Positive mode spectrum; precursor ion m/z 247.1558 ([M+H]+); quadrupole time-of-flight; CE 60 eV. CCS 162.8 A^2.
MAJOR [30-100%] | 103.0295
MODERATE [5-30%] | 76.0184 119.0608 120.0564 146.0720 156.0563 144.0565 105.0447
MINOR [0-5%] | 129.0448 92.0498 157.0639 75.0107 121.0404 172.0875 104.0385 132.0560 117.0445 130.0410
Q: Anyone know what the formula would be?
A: C13H18N4O
Q: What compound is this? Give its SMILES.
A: C(COC)N1CCN(c2ccc(C#N)cn2)CC1
Q: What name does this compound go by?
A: 6-[4-(2-methoxyethyl)piperazin-1-yl]pyridine-3-carbonitrile
